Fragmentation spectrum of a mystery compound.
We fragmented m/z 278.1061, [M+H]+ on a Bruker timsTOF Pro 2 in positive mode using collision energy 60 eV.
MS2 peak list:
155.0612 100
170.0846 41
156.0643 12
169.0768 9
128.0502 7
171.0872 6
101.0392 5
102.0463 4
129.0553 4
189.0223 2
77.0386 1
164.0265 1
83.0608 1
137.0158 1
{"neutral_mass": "277.0982", "formula": "C14H16ClN3O", "rdbe": "8", "groups": "amide, benzene ring, imidazole, aryl chloride", "smiles": "CCC(=O)NC(c1ccc(Cl)cc1)c1nccn1C"}
